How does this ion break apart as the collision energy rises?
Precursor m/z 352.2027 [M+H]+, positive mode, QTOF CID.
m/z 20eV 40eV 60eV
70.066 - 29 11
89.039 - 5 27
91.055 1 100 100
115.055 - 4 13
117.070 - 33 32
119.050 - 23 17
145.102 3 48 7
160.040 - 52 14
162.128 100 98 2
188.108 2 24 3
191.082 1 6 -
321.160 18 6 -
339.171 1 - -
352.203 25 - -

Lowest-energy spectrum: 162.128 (C11H16N+) on top. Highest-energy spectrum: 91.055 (C7H7+) on top.
formula: C21H25N3O2
smiles: N1(C(=O)NCc2cccc(C(=O)NC)c2)CCCC1Cc1ccccc1
